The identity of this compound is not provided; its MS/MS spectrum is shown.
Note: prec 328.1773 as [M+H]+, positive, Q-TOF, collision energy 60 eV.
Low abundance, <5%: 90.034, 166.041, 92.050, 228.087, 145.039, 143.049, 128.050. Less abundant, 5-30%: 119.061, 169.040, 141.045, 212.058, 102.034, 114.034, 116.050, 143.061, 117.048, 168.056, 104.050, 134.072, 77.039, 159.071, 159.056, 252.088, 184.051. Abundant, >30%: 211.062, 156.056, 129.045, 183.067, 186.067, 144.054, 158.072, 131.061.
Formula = C17H21N5O2
Smiles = n1(-c2ccccc2)ncc2c(=O)[nH]c(NCC(CO)C(C)C)nc21
